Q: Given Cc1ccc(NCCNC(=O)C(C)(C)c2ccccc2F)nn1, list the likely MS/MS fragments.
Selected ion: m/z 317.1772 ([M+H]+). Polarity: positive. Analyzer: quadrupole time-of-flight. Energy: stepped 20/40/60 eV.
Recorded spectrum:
- s (> 30 %): 109.0457 / 208.1139 / 317.1781
- m (5–30 %): 110.0724 / 136.0880 / 137.0769
- w (≤ 5 %): 153.1143 / 193.0906 / 299.1674
